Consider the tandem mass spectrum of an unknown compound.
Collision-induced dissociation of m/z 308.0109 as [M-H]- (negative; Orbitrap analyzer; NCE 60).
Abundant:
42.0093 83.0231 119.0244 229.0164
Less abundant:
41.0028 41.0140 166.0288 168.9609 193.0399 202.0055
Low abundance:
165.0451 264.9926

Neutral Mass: 309.0184
Precursor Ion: C12H8Cl2N5O-
Fragments: 83.0231 CHN5-
Formula: C12H9Cl2N5O
Rdbe: 10
Groups: aniline nitrogen, benzene ring, furan, aryl chloride
Smiles: C(Nc1nn[nH]n1)c1ccc(-c2cc(Cl)ccc2Cl)o1
